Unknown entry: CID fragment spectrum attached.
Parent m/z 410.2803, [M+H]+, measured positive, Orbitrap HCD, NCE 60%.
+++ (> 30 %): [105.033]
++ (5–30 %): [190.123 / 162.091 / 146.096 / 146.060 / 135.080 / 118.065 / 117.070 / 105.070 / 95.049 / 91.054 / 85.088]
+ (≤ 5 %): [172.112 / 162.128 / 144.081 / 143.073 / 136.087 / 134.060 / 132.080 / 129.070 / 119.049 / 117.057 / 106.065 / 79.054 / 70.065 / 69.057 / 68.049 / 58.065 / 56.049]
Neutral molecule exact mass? 409.2729. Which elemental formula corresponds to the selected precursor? C25H36N3O2+. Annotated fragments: 190.123 C12H16NO+; 135.080 C9H11O+; 118.065 C8H8N+; 105.033 C7H5O+; 91.054 C7H7+. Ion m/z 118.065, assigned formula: C8H8N+. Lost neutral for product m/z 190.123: C13H20N2O. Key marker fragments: 105.033 = benzoyl; 91.054 = benzyl/tropylium. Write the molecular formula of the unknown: C25H35N3O2. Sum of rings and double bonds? 10. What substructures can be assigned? amide; methoxy; secondary amine; tertiary amine; benzene ring; pyrrolidine. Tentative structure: CCN(CC)Cc1ccc(C(=O)N(CCc2ccccc2OC)C2CCNC2)cc1.
